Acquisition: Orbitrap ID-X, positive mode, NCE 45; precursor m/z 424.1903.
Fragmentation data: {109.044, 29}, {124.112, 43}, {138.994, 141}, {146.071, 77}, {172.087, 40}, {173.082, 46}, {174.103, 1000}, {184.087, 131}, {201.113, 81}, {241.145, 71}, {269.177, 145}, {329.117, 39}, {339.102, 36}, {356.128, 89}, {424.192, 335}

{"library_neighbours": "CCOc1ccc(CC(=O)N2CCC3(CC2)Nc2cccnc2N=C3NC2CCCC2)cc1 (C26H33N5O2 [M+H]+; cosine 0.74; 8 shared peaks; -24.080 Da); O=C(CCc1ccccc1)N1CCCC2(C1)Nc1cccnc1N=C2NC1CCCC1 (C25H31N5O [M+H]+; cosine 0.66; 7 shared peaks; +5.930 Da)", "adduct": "[M+H]+", "candidate_formulas": "C23H26ClN5O (+1.0 ppm), C17H33ClF3NO3S (+2.0 ppm), C16H33F3NO4PS (+2.4 ppm), C25H26FNO4 (-3.7 ppm); 65 CHNOPSFCl formulas within 5 ppm", "formula": "C23H26ClN5O", "fragments": "356.128 C18H19ClN5O+; 269.177 C16H21N4+; 184.087 C11H10N3+; 174.103 C10H12N3+; 138.994 C7H4ClO+", "class": "Organoheterocyclic compounds / Piperidines", "name": "1-(2-CHLOROBENZOYL)-N-CYCLOPENTYL-1'H-SPIRO[PIPERIDINE-4,2'-PYRIDO[2,3-B]PYRAZIN]-3'-AMINE", "smiles": "O=C(c1ccccc1Cl)N1CCC2(CC1)Nc1cccnc1N=C2NC1CCCC1"}
